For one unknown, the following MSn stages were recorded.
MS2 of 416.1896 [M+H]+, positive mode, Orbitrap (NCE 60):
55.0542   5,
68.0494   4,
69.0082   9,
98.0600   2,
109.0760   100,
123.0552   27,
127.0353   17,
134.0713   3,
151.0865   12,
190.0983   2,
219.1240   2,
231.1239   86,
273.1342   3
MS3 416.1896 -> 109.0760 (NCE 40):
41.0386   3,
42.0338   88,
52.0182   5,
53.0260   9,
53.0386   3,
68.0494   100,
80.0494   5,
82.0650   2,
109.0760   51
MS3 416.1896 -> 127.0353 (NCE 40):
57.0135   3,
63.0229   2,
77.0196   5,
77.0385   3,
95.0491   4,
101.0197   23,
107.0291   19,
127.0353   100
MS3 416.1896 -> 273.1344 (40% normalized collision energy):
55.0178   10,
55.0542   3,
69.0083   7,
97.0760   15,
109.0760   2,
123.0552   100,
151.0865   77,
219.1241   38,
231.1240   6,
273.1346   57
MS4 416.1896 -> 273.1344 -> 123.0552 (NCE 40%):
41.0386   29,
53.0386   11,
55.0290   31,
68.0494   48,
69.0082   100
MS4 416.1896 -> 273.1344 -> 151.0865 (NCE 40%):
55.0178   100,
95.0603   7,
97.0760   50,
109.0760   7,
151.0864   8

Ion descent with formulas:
C21H24F2N5O2+ -(C15H15F2N3O2)-> C6H9N2+
C21H24F2N5O2+ -(C14H19N5O2)-> C7H5F2+
C21H24F2N5O2+ -(C7H7F2N)-> C14H17N4O2+ -(C8H10N2O)-> C6H7N2O+
C21H24F2N5O2+ -(C7H7F2N)-> C14H17N4O2+ -(C6H6N2O)-> C8H11N2O+
- Which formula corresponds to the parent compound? C21H23F2N5O2
- Please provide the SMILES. Cc1nn(-c2nc(=O)c(C)c(C)[nH]2)c(C)c1CCC(=O)NCc1c(F)cccc1F
